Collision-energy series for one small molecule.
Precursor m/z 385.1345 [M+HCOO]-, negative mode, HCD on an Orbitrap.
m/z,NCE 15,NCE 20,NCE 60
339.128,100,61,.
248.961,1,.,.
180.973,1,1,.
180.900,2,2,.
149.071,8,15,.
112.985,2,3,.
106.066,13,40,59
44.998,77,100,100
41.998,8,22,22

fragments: 339.128 C18H19N4OS-; 149.071 C8H9N2O-; 106.066 C7H8N-; 41.998 CNO-
formula: C18H20N4OS
smiles: Cc1ccccc1NC(=O)NCCc1nc(-c2cccs2)cn1C
